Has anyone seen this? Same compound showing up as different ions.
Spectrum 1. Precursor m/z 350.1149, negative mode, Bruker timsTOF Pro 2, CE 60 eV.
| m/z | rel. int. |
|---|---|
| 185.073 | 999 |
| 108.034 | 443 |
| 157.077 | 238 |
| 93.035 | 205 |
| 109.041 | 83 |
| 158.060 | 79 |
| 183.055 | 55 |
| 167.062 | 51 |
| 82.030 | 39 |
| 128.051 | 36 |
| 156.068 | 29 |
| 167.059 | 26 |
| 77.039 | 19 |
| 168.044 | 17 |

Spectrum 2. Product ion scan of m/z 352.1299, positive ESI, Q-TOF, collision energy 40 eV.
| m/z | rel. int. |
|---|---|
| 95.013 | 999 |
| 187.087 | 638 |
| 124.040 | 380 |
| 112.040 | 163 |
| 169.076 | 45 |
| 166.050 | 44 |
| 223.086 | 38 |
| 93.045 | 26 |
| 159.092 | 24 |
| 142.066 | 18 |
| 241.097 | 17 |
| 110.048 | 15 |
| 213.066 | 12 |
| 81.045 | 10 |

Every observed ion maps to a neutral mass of 351.1222 from 350.1149 as [M-H]-; 351.1226 from 352.1299 as [M+H]+.
- Give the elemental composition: C19H17N3O4
- Major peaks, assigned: from the [M-H]- precursor, 185.073 C11H9N2O-, 157.077 C10H9N2-, 109.041 C5H5N2O-, 108.034 C5H4N2O-, 93.035 C6H5O-
- Any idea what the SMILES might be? O=C(CCNC(=O)c1ccco1)Nc1cccnc1Oc1ccccc1
- Compound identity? 3-[(furan-2-yl)formamido]-N-(2-phenoxypyridin-3-yl)propanamide
